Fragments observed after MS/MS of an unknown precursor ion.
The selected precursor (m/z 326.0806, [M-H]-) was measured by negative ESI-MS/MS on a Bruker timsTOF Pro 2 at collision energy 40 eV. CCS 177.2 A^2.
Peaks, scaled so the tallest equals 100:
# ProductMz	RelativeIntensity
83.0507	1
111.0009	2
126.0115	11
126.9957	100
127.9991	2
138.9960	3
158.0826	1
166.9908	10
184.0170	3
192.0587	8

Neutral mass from [M-H]-: 326.0806 + 1.0073 = 327.0879 Da.
Mass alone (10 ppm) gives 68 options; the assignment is C15H18ClNO5, error +1.6 ppm, RDBE 7.
Assign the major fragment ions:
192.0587 C11H11ClN-, loss of C4H6O5
184.0170 C8H7ClNO2-, loss of C7H10O3
166.9908 C8H4ClO2-, loss of C7H13NO3
138.9960 C7H4ClO-, loss of C8H13NO4
126.9957 C6H4ClO-, loss of C9H13NO4
Correct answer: C1CN(C(=O)COc2ccc(Cl)cc2)CC1(COC)C(=O)O with formula C15H18ClNO5
